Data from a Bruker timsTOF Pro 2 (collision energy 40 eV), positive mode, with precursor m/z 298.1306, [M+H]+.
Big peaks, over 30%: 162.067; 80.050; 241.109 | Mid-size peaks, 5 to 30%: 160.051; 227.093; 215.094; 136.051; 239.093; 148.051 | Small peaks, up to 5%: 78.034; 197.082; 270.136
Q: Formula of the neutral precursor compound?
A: C15H15N5O2
Q: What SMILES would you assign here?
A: O=C1CN(c2ccc(NC(=O)c3ccccn3)cn2)CCN1
